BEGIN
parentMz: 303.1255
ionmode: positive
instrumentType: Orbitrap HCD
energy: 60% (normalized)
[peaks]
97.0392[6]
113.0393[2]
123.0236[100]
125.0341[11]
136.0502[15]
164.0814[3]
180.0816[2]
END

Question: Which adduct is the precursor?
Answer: [M+H]+
Question: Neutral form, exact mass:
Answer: 302.1179
Question: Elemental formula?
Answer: C15H15FN4O2
Question: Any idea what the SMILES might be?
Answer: c1(C(=O)NCCCNC(=O)c2ccccc2F)cnccn1
